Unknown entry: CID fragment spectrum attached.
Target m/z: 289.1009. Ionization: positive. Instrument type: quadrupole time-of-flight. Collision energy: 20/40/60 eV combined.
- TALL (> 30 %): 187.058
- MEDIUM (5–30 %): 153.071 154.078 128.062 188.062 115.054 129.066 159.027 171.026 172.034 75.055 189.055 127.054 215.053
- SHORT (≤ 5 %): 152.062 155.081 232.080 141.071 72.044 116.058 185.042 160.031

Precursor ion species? [M+H]+. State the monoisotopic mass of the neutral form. 288.0932. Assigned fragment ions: 187.058 C12H11S+; 171.026 C11H7S+; 159.027 C10H7S+; 129.066 C5H9N2O2+; 128.062 C10H8+. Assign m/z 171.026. C11H7S+. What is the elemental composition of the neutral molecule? C15H16N2O2S. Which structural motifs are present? amide; urea; thioether; benzene ring. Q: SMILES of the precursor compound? CNC(=O)NC(=O)C(C)Sc1ccc2ccccc2c1.
